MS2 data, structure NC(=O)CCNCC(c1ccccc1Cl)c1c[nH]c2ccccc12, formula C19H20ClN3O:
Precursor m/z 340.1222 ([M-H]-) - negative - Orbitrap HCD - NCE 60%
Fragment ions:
│ mass │ Int. │
│ 41.998 │ 54 │
│ 58.029 │ 100 │
│ 87.056 │ 12 │
│ 116.050 │ 13 │
│ 156.068 │ 29 │
│ 203.073 │ 59 │
│ 204.081 │ 75 │
